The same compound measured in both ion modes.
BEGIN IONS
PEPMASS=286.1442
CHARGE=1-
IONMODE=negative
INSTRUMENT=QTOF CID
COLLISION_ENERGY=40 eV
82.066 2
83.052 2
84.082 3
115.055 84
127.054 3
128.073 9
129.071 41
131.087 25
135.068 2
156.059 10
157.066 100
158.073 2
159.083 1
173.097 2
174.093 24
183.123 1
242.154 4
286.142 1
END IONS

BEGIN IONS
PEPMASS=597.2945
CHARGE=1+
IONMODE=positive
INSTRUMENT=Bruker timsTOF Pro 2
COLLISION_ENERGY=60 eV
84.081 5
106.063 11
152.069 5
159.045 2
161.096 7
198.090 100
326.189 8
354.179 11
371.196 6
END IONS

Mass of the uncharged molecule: 287.1515 from 286.1442 as [M-H]-, 287.1526 from 597.2945 as [2M+Na]+.
1. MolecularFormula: C17H21NO3
2. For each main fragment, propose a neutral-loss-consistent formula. from the [M-H]- precursor, 174.093 C11H12NO-; 157.066 C11H9O-; 131.087 C10H11-; 129.071 C10H9-; 115.055 C9H7-
3. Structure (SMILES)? Cc1ccccc1C1CC1C(=O)NC(C)(C(=O)O)C1CC1
4. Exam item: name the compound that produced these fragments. 2-cyclopropyl-2-{[2-(2-methylphenyl)cyclopropyl]formamido}propanoic acid
